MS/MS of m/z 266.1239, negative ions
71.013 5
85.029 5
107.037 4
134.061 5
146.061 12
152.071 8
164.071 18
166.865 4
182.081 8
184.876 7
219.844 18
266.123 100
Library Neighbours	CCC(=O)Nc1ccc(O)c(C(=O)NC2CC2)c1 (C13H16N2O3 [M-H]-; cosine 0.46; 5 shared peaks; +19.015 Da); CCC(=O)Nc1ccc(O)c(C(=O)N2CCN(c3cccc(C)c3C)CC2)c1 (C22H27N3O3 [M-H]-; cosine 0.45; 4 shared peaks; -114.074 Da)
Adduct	[M-H]-
Neutral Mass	267.1318
Formula	C10H21NO7
Fragments	182.081 C9H12NO3-; 152.071 C8H10NO2-; 71.013 C3H3O2-
Class	Organic oxygen compounds > Organooxygen compounds > Alcohols and polyols
Smiles	OCC(CO)NC1CC(O)(CO)C(O)C(O)C1O
Name	voglibose
Instrument	Orbitrap ID-X, MSn scans merged into one pseudo-MS2
Collision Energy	NCE 20/30/40/60 merged
